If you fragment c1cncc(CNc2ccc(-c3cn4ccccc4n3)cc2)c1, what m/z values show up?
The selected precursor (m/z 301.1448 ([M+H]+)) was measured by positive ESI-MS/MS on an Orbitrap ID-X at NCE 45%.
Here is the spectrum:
93.057 0.060 <C6H7N+>
182.084 0.105 <C12H10N2+>
208.087 0.025 <C13H10N3+>
209.095 1.000 <C13H11N3+>
301.145 0.057 <C19H17N4+>
